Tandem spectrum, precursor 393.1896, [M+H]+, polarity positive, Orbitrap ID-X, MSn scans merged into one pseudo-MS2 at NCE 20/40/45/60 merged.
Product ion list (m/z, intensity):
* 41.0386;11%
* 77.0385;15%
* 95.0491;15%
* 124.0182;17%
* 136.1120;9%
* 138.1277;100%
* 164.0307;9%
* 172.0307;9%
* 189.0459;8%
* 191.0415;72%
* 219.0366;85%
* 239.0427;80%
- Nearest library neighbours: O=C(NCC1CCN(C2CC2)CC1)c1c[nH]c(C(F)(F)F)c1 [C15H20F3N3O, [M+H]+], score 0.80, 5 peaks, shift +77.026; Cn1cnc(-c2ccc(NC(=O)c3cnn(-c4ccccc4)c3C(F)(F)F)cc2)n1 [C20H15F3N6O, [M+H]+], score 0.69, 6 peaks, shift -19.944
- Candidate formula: C20H23F3N4O
- Resolved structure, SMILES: O=C(NCC1CCN(C2CC2)CC1)c1cnn(-c2ccccc2)c1C(F)(F)F
